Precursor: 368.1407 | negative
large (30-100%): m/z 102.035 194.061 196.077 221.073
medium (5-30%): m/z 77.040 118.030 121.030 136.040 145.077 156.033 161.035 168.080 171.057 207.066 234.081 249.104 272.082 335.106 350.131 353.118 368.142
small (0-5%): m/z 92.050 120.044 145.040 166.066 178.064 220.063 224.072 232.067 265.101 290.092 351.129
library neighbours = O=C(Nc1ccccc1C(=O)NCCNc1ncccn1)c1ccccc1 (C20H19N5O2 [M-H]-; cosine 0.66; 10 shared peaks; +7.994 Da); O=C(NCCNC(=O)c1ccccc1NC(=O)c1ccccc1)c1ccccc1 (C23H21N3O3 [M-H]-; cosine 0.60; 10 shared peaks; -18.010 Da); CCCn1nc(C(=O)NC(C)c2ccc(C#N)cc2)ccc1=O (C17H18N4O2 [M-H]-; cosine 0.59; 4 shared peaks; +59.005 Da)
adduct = [M-H]-
candidate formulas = C23H19N3O2 (+0.7 ppm), C22H24ClNO2 (-4.3 ppm), C14H26Cl2FN5O (-5.1 ppm), C10H21F2N9O2S (-7.4 ppm); 76 CHNOPSFCl formulas within 10 ppm
formula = C23H19N3O2
precursor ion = C23H18N3O2-
fragments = 196.077 C13H10NO-, 194.061 C13H8NO-, 102.035 C7H4N-
smiles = CC(NC(=O)c1ccccc1NC(=O)c1ccccc1)c1ccc(C#N)cc1
instrument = Bruker timsTOF Pro 2
collision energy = 40 eV
ccs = 189.9
